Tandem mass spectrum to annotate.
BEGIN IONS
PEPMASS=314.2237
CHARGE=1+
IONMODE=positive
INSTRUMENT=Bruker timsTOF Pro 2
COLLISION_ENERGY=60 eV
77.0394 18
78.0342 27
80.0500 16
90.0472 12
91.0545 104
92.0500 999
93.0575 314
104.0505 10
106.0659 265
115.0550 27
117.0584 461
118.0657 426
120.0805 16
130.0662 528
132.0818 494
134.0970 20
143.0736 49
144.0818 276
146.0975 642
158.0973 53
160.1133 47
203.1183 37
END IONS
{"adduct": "[M+H]+", "formula": "C19H27N3O", "smiles": "O=C(NC1CC1C1CCC1)N1CCC(Cc2cccnc2)CC1", "name": "rac-N-[(1R,2S)-2-cyclobutylcyclopropyl]-4-[(pyridin-3-yl)methyl]piperidine-1-carboxamide"}
